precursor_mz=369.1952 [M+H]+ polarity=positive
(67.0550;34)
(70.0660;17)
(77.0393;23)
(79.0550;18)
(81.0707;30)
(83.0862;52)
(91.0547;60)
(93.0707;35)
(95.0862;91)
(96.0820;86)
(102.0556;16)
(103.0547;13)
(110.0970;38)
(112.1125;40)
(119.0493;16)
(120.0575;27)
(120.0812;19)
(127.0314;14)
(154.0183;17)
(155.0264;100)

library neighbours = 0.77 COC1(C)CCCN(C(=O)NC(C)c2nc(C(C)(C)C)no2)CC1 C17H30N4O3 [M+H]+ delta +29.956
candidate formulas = C10H22F6N8 (+2.1 ppm), C19H29ClN2O3 (+3.4 ppm), C19H29ClF4 (-4.0 ppm), C14H26F6N2O2 (-5.2 ppm); 55 CHNOPSFCl formulas within 10 ppm
formula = C19H29ClN2O3
fragments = 155.0264 C8H8ClO+, 112.1125 C7H14N+, 110.0970 C7H12N+, 96.0820 C6H10N+, 95.0862 C7H11+, 93.0707 C7H9+, 91.0547 C7H7+, 83.0862 C6H11+
groups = methoxy; urea; benzene ring; aryl chloride
smiles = CCOc1ccc(Cl)cc1CCNC(=O)N1CCCC(C)(OC)CC1
instrument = Bruker timsTOF Pro 2
collision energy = 60 eV
ccs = 183.8
